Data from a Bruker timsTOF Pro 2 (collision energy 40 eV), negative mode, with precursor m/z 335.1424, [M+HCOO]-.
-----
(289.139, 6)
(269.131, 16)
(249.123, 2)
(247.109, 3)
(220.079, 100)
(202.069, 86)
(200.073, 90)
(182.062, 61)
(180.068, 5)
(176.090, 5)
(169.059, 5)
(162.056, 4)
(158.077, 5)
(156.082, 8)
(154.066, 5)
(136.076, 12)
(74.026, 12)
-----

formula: C13H20F2N2O3
fragments: 289.139 C13H19F2N2O3-, 269.131 C13H18FN2O3-, 220.079 C9H12F2NO3-, 202.069 C9H10F2NO2-, 182.062 C9H9FNO2-, 176.090 C8H12F2NO-, 169.059 C8H7F2N2-, 136.076 C8H10NO-
groups: amide, morpholine
smiles: O=C(NCC(=O)N1CCOCC1)C1CCC(F)(F)CC1
name: 4,4-difluoro-N-[2-(morpholin-4-yl)-2-oxoethyl]cyclohexane-1-carboxamide
